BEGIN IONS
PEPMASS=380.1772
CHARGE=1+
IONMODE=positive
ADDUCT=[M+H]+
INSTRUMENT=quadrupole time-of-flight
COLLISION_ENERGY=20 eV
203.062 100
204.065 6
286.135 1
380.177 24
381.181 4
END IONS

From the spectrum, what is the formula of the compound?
C22H22FN3O2
Structure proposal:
O=C(c1cnn(-c2ccc(F)cc2)c1C)N1CCC(Oc2ccccc2)CC1
